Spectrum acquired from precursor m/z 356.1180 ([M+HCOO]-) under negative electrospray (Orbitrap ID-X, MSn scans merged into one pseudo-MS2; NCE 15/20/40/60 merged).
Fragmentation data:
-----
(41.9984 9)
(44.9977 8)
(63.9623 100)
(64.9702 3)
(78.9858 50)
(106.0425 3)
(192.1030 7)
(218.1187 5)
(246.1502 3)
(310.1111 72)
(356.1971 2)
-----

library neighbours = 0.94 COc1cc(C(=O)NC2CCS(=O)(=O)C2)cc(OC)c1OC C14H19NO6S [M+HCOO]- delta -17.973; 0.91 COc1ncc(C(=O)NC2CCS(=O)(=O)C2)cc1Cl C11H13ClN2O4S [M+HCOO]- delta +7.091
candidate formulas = C15H21NO4S (+2.1 ppm), C10H16F3N5O3 (-2.3 ppm), C10H19ClF5N3 (+3.3 ppm); 17 CHNOPSFCl formulas within 5 ppm
formula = C15H21NO4S
rdbe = 6
groups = amide; sulfone; benzene ring
smiles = O=S1(=O)CCC(NC(=O)c2ccc(OCCCC)cc2)C1
